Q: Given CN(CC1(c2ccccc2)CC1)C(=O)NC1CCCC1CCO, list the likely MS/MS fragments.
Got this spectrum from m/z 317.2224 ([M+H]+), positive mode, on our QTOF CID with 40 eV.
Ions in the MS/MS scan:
91.0545[52] [C7H7+]
95.0856[9] [C7H11+]
103.0545[33] [C8H7+]
116.0626[7] [C9H8+]
129.0700[16] [C10H9+]
131.0860[100] [C10H11+]
133.0891[22] [C9H11N+]
159.0684[9] [C10H9NO+]
160.0760[11] [C10H10NO+]
160.1129[14] [C11H14N+]
162.1284[45] [C11H16N+]
173.0841[6] [C11H11NO+]
188.1078[36] [C12H14NO+]
